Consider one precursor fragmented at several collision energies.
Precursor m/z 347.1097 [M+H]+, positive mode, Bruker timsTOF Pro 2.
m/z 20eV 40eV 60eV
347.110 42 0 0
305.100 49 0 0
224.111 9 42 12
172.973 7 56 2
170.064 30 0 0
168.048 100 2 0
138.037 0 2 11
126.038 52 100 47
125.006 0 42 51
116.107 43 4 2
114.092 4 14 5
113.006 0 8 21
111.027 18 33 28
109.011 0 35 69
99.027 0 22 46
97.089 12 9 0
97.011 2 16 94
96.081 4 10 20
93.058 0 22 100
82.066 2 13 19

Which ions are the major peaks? 305.100 C12H21N2O3S2+, 172.973 C6H5O2S2+, 170.064 C8H12NOS+, 168.048 C8H10NOS+, 138.037 C7H8NS+, 126.038 C6H8NS+, 116.107 C6H14NO+, 114.092 C6H12NO+. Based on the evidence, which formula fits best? C14H22N2O4S2. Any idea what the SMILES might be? c1cc(S(=O)(=O)N2CC(C)C(CO)C2)sc1CCNC(C)=O.
